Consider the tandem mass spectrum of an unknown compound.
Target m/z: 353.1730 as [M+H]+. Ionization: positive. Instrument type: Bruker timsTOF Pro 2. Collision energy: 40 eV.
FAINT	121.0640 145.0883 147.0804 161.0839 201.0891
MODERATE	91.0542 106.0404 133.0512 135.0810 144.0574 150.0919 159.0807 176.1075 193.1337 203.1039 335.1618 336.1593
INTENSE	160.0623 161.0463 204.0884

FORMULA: C18H20N6O2
GROUPS: amide; methoxy; secondary amine; benzene ring; piperazine; pyrimidine
SMILES: COc1ccccc1C1CN(C(=O)Cc2nc3ncccn3n2)CCN1
